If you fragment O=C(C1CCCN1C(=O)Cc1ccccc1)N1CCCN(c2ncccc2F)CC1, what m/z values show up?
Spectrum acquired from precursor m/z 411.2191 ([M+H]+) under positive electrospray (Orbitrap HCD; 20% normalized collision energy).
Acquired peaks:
m/z (Th), rel. int., ion
188.107, 100, C12H14NO+
216.102, 98, C13H14NO2+
411.219, 37, C23H28FN4O2+
70.065, 30, C4H8N+
196.125, 8, C10H15FN3+
137.064, 3, C8H8FN+
